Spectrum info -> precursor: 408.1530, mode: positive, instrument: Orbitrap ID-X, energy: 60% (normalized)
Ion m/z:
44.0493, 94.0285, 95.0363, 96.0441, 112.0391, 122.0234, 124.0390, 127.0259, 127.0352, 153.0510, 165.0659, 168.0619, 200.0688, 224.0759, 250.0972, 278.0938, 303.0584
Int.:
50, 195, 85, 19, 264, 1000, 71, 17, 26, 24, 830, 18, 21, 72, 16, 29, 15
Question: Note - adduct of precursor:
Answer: [M+H]+
Question: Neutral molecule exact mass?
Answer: 407.1457
Question: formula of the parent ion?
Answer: C20H21F3N3O3+
Question: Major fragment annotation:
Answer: 165.0659 C8H9N2O2+; 122.0234 C6H4NO2+; 112.0391 C5H6NO2+; 95.0363 C5H5NO+; 94.0285 C5H4NO+
Question: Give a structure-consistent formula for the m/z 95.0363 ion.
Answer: C5H5NO+
Question: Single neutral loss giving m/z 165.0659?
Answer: C12H12F3NO
Question: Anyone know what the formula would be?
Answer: C20H20F3N3O3
Question: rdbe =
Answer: 11
Question: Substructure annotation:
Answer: amide; lactam; benzene ring; pyridine; piperazine; trifluoromethyl
Question: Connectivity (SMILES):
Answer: CC(C)Oc1cncc(C(=O)N2CCNC(=O)C2c2ccc(C(F)(F)F)cc2)c1
